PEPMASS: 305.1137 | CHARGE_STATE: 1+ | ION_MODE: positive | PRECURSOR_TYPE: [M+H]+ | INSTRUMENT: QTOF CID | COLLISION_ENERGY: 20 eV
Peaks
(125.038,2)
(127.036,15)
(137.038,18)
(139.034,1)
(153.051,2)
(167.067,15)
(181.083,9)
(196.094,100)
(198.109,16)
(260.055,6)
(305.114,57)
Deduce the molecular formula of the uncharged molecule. C13H18F2N2O2S. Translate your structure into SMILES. CCNS(=O)(=O)N1CCCC(c2cc(F)ccc2F)C1.
